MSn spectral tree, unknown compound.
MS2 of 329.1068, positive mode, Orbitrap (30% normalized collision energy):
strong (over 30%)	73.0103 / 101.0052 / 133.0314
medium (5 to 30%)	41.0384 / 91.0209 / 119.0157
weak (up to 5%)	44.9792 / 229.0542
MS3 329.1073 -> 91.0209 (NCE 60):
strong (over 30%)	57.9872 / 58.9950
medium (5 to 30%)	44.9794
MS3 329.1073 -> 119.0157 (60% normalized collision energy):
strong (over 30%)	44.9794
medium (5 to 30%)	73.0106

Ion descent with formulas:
C16H17N4O2S+ -(C13H10N4O)-> C3H7OS+
C16H17N4O2S+ -(C12H10N4)-> C4H7O2S+
Adduct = [M+H]+
Formula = C16H16N4O2S
Smiles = COC(=O)CC(C)Sc1ccc2nnc(-c3ccccc3)n2n1
Name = methyl 3-({3-phenyl-[1,2,4]triazolo[4,3-b]pyridazin-6-yl}sulfanyl)butanoate
